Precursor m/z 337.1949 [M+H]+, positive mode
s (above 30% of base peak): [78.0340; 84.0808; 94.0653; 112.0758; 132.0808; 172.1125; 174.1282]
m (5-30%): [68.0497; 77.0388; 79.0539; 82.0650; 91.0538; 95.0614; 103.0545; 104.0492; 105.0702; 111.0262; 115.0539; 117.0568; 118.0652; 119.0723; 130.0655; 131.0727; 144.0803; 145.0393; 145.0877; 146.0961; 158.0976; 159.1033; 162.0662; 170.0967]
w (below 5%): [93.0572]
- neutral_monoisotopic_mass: 336.1871
- Possible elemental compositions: C16H22F2N6 (+0.7 ppm), C18H28N2O2S (+1.4 ppm), C16H30FO4P (+3.1 ppm), C17H33ClO2S (-4.0 ppm), C15H26F2N2O4 (+4.6 ppm); 31 CHNOPSFCl formulas within 10 ppm
- Predicted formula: C18H28N2O2S
- Which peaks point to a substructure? 84.0808 = tetrahydropyridinium (piperidine type)
- Elucidated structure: C1CC(C(=O)NCCc2cccs2)CCN1C(=O)CC(C)(C)C
- Can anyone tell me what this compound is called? 1-(3,3-dimethylbutanoyl)-N-[2-(thiophen-2-yl)ethyl]piperidine-4-carboxamide
- Instrument: Bruker timsTOF Pro 2
- Which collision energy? 60 eV
- CCS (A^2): 182.4
